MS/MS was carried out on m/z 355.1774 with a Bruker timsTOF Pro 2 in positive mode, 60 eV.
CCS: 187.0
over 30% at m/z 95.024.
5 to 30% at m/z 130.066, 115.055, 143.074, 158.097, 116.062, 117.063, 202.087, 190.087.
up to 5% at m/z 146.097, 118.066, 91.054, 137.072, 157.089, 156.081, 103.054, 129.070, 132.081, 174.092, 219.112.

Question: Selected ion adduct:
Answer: [M+H]+
Question: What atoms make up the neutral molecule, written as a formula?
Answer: C19H22N4O3
Question: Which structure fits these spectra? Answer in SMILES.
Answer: CC(C)n1cc(C(=O)N2CCc3c(cccc3N3CCOC3=O)C2)cn1
